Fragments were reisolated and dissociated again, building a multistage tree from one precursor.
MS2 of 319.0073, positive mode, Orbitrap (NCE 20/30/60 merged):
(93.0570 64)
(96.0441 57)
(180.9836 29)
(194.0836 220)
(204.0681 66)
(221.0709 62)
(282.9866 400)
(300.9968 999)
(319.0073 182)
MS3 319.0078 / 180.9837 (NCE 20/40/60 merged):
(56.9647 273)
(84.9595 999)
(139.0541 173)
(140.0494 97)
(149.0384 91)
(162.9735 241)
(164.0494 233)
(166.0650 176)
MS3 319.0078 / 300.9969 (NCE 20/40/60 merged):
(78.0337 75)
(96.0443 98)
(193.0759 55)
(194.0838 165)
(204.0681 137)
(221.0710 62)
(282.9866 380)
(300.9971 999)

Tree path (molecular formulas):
C14H12BrN2O2+, minus H2O gives C14H10BrN2O+
Q: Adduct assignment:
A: [M+H]+
Q: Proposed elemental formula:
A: C14H11BrN2O2
Q: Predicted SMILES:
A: O=C1Nc2ccc(Br)cc2C1(O)Cc1ccccn1
